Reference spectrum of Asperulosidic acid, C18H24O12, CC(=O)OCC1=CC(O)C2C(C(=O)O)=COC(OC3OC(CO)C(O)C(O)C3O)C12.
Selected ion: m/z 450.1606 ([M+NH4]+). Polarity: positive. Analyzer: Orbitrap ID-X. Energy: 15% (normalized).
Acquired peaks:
strong (> 30 %):
193.050 [C10H9O4+], 235.060 [C12H11O5+], 253.071 [C12H13O6+]
medium (5–30 %):
147.044 [C9H7O2+], 165.055 [C9H9O3+], 175.039 [C10H7O3+]
